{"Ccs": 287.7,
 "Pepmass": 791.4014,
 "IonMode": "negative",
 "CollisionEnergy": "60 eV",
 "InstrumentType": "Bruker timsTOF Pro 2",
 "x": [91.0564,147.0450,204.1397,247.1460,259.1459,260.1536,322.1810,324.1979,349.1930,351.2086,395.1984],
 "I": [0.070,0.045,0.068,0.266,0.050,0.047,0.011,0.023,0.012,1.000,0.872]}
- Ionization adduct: [2M-H]-
- Give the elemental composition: C23H28N2O4
- Composition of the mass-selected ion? C46H55N4O8-
- Proposed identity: (2R)-2-({4-[(2,6-dimethylmorpholin-4-yl)methyl]phenyl}formamido)-3-phenylpropanoic acid
- Canonical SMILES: CC1CN(Cc2ccc(C(=O)NC(Cc3ccccc3)C(=O)O)cc2)CC(C)O1
